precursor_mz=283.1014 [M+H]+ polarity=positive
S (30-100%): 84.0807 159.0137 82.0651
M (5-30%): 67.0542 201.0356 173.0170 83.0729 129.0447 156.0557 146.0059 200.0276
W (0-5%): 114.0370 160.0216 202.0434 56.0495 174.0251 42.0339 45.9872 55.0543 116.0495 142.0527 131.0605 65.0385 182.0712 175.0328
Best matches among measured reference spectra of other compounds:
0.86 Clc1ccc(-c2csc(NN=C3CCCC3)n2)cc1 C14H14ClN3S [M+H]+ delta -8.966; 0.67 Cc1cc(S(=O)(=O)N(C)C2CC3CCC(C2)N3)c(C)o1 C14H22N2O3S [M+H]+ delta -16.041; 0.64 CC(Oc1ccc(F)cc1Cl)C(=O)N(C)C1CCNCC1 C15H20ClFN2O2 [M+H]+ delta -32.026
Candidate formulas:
C15H14N4S (+0.7 ppm), C10H17F2N2O3P (-1.3 ppm), C13H16FN2O2P (+2.8 ppm), C13H21Cl2FO (-4.3 ppm); 16 CHNOPSFCl formulas within 5 ppm
What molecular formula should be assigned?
C15H14N4S
Top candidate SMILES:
N#Cc1ccc(-c2csc(NN=C3CCCC3)n2)cc1
Can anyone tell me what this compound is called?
Remodelin
MS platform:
Orbitrap ID-X
Collision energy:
60% (normalized)
